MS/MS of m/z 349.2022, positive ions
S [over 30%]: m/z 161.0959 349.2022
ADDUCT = [M+H]+
NEUTRAL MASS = 348.1950
CANDIDATE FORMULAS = C21H24N4O (-0.3 ppm), C15H29ClF4N2 (-1.8 ppm), C20H28O5 (+3.6 ppm); 17 CHNOPSFCl formulas within 5 ppm
FORMULA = C21H24N4O
FRAGMENTS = 161.0959 C11H13O+
SMILES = Cc1ccc(-c2nc(N)n(C(=O)c3ccc(C(C)(C)C)cc3)n2)cc1C
INSTRUMENT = Orbitrap ID-X
COLLISION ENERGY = NCE 20
